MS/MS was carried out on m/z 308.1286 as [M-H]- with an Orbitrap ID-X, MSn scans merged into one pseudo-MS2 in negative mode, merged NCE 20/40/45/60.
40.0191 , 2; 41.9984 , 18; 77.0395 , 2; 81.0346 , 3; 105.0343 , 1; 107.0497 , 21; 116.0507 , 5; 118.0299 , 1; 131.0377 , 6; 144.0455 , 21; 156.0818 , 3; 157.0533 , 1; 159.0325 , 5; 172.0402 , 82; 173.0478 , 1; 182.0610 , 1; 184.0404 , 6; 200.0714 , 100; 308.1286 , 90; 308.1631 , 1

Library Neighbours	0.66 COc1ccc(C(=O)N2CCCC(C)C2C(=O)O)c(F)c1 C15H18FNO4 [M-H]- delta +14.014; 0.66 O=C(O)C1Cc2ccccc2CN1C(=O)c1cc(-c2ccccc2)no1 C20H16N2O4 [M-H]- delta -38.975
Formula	C19H19NO3
Smiles	c1(CCCOCc2ccccc2)c(O)[nH]c2ccccc2c1=O
